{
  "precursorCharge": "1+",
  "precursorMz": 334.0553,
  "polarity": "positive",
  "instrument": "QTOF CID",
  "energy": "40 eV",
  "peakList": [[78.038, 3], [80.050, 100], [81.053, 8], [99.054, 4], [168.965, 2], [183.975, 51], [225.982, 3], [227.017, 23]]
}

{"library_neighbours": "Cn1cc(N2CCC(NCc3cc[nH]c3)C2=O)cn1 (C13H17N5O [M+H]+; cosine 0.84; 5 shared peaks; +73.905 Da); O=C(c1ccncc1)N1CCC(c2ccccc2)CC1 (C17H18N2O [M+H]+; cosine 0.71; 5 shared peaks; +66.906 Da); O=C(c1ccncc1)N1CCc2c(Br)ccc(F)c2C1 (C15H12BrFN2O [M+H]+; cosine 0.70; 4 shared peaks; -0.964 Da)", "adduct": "[M+H]+", "formula": "C15H16BrN3O", "precursor_ion": "C15H17BrN3O+", "smiles": "O=C1NCCN(Cc2cc[nH]c2)C1c1ccccc1Br"}
